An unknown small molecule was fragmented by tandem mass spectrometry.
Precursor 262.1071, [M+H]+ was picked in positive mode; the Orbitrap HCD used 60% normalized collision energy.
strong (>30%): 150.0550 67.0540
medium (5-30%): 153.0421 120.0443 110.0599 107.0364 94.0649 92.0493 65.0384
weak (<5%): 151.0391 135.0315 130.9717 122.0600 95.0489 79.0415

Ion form [M+H]+; neutral M computed as 262.1071 - 1.0073 = 261.0998.
10 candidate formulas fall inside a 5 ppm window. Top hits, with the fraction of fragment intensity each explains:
C14H15NO4 -1.1 ppm, 99%
C8H16N5O3P +2.9 ppm, 99%
C7H12FN7O3 +4.8 ppm, 99%
Candidate C14H15NO4 preferred (-1.1 ppm, RDBE 8); candidates such as C8H16N5O3P achieve the same coverage only with more heteroatom kinds.
Can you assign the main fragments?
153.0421 C7H7NO3+, loss of C7H9O
150.0550 C8H8NO2+, loss of C6H8O2
107.0364 C6H5NO+, loss of C8H11O3
94.0649 C6H8N+, loss of C8H8O4
92.0493 C6H6N+, loss of C8H10O4
67.0540 C5H7+, loss of C9H9NO4
65.0384 C5H5+, loss of C9H11NO4
Suggested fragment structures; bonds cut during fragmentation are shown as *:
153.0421 *Nc1ccc(C(=O)O)c(O*)c1
67.0540 *C1CC=CC1
65.0384 *C1CC=CC1
Structure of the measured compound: 4-(cyclopent-3-ene-1-amido)-2-methoxybenzoic acid, C14H15NO4, COc1cc(NC(=O)C2CC=CC2)ccc1C(=O)O.
